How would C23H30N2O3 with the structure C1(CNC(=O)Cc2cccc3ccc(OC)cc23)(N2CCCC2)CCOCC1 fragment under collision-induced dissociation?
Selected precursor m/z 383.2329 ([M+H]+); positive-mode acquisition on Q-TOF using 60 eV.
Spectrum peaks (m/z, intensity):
72.082:4 96.082:3 97.065:7 128.063:13 141.071:2 156.057:8 171.081:100
